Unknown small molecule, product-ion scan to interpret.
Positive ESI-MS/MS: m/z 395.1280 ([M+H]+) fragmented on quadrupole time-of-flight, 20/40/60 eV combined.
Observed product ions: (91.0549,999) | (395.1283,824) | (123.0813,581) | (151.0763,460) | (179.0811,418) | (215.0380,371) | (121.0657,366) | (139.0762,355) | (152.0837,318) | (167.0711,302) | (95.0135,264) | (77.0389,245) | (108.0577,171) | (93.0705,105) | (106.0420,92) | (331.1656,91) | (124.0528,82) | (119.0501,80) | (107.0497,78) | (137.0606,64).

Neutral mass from [M+H]+: 395.1280 - 1.0073 = 394.1207 Da.
Even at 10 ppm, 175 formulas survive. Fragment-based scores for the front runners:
C11H22N8O4S2 +0.5 ppm, 100%
C15H23FN2O7S -0.7 ppm, 100%
C19H18N6O2S -1.2 ppm, 100%
C16H27O7PS -2.0 ppm, 100%
C18H22N2O6S +2.2 ppm, 100%
The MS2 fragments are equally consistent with C18H22N2O6S and with C11H22N8O4S2; C18H22N2O6S is the formula (+2.2 ppm, RDBE 9).
Consistent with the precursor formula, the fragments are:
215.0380 C9H11O4S+, loss of C9H12N2O2
179.0811 C9H11N2O2+, loss of C9H12O4S
151.0763 C9H11O2+, loss of C9H12N2O4S
123.0813 C8H11O+, loss of C10H12N2O5S
91.0549 C7H7+, loss of C11H16N2O6S
Fragment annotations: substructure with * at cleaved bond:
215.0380 *S(=O)(=O)c1cc(OC)c(C)cc1OC
179.0811 *N1CCN(C(=O)c2ccco2)CC1
151.0763 *c1cc(OC)c(C)cc1OC
So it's c1(C)cc(OC)c(S(=O)(=O)N2CCN(C(=O)c3ccco3)CC2)cc1OC, which fits C18H22N2O6S.
